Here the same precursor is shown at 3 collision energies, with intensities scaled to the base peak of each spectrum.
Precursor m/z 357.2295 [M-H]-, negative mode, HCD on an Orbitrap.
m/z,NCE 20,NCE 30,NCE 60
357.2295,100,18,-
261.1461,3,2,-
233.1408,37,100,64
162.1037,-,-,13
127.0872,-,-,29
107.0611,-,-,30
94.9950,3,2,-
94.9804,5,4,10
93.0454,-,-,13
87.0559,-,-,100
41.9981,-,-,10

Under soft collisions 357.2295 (C20H29N4O2-) leads; under hard collisions 87.0559 (C3H7N2O-) leads.
Q: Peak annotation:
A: 233.1408 C12H17N4O-; 162.1037 C9H12N3-; 127.0872 C6H11N2O-; 107.0611 C6H7N2-; 93.0454 C5H5N2-; 87.0559 C3H7N2O-; 41.9981 CNO-
Q: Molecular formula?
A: C20H30N4O2
Q: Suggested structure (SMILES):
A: C(C)(NC(=O)CC1CCCCC1)C(=O)NC1CCN(c2ccccn2)C1
